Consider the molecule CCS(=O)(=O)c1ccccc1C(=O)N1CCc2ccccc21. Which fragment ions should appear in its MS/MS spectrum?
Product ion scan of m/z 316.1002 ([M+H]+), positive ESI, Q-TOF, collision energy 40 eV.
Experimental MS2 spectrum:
197.0273 45
170.9930 56
168.9961 999
141.0011 35
121.0285 25
113.0060 27
104.0258 53
97.0107 44
